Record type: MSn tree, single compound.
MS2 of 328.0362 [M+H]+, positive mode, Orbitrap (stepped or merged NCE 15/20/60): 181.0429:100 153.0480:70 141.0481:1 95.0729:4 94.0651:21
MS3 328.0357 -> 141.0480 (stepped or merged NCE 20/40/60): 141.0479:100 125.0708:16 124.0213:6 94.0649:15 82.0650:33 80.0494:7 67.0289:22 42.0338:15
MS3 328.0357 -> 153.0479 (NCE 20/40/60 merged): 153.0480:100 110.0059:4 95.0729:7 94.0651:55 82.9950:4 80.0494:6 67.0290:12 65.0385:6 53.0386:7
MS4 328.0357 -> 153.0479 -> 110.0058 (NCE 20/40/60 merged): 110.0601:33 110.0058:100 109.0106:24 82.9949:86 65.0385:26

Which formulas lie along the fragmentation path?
C11H14N5OS3+ -(C5H5N3OS2)-> C6H9N2S+
C11H14N5OS3+ -(C4H5N3OS2)-> C7H9N2S+ -(C2H5N)-> C5H4NS+
Which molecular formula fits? C11H13N5OS3. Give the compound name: 2-[(4,6-dimethylpyrimidin-2-yl)sulfanyl]-N-[5-(methylsulfanyl)-1,3,4-thiadiazol-2-yl]acetamide. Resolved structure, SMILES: CSc1nnc(NC(=O)CSc2nc(C)cc(C)n2)s1.
